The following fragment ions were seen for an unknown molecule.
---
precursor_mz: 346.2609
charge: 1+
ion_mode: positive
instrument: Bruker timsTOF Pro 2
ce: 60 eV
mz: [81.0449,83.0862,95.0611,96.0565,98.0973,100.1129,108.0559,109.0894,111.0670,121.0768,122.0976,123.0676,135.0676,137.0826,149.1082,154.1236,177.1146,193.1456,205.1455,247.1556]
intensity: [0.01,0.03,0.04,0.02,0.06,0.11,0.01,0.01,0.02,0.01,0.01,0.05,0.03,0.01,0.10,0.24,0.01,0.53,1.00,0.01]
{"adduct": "[M+H]+", "formula": "C19H31N5O", "groups": "amide, aniline nitrogen, piperidine, pyrimidine", "smiles": "CC1CCCN(c2cc(NCCC(=O)N3CCCCCC3)ncn2)C1"}
